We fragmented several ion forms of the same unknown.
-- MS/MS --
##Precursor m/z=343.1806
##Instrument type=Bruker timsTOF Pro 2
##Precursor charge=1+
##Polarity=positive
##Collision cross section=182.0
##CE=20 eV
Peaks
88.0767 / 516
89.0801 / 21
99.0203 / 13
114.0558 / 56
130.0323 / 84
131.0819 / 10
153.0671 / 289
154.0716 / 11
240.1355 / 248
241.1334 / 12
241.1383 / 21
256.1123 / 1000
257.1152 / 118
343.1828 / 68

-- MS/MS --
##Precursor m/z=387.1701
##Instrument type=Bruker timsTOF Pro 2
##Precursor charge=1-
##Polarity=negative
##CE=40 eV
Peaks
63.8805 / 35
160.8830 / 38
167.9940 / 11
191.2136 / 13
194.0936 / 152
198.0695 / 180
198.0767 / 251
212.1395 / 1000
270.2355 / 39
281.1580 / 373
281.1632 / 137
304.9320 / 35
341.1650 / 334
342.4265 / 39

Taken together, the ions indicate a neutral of 342.1733 from 343.1806 as [M+H]+, 342.1719 from 387.1701 as [M+HCOO]-.
Q: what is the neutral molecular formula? C15H26N4O3S. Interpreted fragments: from the [M+H]+ precursor, 256.1123 C11H18N3O2S+; 240.1355 C11H18N3O3+; 153.0671 C7H9N2O2+; 130.0323 C5H8NOS+; 88.0767 C4H10NO+. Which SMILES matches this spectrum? C1COCCN1C(=O)NC1CCN(C(=O)N2CCSCC2)CC1.
